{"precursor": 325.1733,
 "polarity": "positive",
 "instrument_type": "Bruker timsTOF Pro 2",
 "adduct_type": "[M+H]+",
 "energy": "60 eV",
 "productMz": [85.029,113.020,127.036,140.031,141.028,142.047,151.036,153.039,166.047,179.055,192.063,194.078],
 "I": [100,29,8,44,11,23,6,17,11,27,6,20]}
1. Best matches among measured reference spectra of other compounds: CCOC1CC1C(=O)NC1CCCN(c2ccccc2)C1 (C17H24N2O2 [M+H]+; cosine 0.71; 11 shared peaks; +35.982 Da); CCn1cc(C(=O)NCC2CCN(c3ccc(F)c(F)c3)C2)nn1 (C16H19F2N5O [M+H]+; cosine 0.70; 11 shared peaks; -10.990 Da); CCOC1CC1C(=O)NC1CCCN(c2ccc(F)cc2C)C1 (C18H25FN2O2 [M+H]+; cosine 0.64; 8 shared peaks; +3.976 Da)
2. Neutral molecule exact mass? 324.1649
3. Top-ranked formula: C17H22F2N2O2
4. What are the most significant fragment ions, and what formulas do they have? 194.078 C11H10F2N+; 179.055 C10H7F2N+; 166.047 C9H6F2N+; 153.039 C8H5F2N+; 142.047 C7H6F2N+; 140.031 C7H4F2N+; 113.020 C6H3F2+; 85.029 C4H5O2+
5. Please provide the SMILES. CCOC1CC1C(=O)NCC1CCN(c2ccc(F)c(F)c2)C1
